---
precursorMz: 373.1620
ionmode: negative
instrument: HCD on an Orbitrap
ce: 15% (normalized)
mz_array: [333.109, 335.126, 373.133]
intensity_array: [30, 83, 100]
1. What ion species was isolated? [M+Cl]-
2. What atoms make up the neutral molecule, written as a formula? C14H25F3N4O2
3. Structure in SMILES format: CN1CCN(C)C(CNC(=O)N2CCC(O)(C(F)(F)F)CC2)C1
